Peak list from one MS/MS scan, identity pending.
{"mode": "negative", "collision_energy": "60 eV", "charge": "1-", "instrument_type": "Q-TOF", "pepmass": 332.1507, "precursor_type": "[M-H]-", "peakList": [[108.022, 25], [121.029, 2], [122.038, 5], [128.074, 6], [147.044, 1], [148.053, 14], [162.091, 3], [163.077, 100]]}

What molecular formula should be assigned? C18H23NO5
Report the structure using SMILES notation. CC1(C)Cc2cccc(OCC(=O)N3CCCC(C(=O)O)C3)c2O1
